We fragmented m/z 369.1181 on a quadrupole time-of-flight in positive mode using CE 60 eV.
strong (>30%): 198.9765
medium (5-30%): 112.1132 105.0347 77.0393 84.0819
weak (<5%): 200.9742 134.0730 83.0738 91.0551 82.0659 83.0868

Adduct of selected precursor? [M+H]+. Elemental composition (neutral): C17H25BrN2O2. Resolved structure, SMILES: Brc1cc(CCC(=O)N2CCCC(C(C)N)C2)ccc1OC.
